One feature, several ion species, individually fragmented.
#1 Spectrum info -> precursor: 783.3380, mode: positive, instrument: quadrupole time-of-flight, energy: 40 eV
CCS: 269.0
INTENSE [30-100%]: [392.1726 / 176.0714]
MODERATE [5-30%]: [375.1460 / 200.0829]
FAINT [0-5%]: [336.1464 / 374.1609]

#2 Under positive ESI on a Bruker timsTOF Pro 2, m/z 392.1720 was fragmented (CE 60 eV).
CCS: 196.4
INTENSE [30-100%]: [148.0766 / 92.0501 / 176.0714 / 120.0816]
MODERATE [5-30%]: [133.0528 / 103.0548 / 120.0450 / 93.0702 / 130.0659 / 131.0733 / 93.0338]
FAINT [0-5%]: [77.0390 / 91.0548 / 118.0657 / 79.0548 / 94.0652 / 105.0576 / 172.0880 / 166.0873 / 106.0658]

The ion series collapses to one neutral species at 391.1654 from 783.3380 as [2M+H]+, 391.1647 from 392.1720 as [M+H]+.
1. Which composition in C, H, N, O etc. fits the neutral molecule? C21H21N5O3
2. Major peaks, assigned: from the [2M+H]+ precursor, 392.1726 C21H22N5O3+; 375.1460 C21H19N4O3+; 336.1464 C18H18N5O2+; 200.0829 C11H10N3O+; 176.0714 C10H10NO2+
3. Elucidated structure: c1(C(=O)Nc2cc(C(N)=O)ccc2-n2cc(C)cn2)cccc(NC(=O)CC)c1
